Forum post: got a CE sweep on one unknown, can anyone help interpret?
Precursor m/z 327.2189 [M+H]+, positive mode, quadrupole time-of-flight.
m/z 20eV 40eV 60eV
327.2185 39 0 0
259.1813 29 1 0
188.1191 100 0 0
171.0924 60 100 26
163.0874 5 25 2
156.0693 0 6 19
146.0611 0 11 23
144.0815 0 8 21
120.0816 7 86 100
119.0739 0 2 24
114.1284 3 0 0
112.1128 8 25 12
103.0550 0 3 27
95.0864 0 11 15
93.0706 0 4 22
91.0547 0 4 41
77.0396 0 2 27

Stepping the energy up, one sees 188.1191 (C11H14N3+) lose its lead to 120.0816 (C8H10N+).
Assigned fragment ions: 259.1813 C16H23N2O+; 188.1191 C11H14N3+; 171.0924 C11H11N2+; 163.0874 C9H11N2O+; 156.0693 C10H8N2+; 146.0611 C9H8NO+; 120.0816 C8H10N+; 119.0739 C8H9N+
Elemental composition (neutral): C19H26N4O
Structure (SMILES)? CC1(C)CCCC1NC(=O)NCc1cccc(Cn2cccn2)c1
